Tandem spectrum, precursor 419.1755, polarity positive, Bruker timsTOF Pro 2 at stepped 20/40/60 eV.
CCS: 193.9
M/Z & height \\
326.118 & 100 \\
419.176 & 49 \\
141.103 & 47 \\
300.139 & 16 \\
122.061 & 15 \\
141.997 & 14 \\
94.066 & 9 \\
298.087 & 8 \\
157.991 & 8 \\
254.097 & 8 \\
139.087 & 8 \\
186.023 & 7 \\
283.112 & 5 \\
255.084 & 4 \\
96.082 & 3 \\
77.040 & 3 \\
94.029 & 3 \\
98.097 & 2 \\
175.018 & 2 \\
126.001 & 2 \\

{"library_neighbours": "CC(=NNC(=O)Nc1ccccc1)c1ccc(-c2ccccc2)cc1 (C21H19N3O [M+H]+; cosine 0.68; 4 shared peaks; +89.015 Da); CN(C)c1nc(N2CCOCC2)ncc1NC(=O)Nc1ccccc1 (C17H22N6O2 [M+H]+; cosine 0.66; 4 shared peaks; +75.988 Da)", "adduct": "[M+H]+", "neutral_mass": "418.1675", "candidate_formulas": "C20H26N4O4S (+1.8 ppm), C19H29Cl2FN4O (-4.8 ppm), C19H31ClF4OS (-9.1 ppm); 153 CHNOPSFCl formulas within 10 ppm", "formula": "C20H26N4O4S", "fragments": "326.118 C14H20N3O4S+, 300.139 C13H22N3O3S+, 157.991 C5H4NO3S+, 141.997 C5H4NO2S+, 141.103 C7H13N2O+, 139.087 C7H11N2O+, 122.061 C7H8NO+, 94.066 C6H8N+", "diagnostic_ions": "77.040 = phenyl", "smiles": "CCOc1ccncc1S(=O)(=O)N1CCCCC1CNC(=O)Nc1ccccc1", "name": "3-({1-[(4-ethoxypyridin-3-yl)sulfonyl]piperidin-2-yl}methyl)-1-phenylurea"}
